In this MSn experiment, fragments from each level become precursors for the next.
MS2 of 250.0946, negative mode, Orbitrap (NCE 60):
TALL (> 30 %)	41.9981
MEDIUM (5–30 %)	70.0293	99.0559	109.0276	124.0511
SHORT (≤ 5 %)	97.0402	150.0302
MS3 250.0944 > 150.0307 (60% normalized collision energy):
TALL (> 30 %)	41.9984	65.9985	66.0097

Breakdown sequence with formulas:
C10H12N5O3- -(C4H8N2O)-> C6H4N3O2-
Q: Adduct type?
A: [M-H]-
Q: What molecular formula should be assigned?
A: C10H13N5O3
Q: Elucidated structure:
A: COc1nccc(NC(=O)N2CCNC(=O)C2)n1
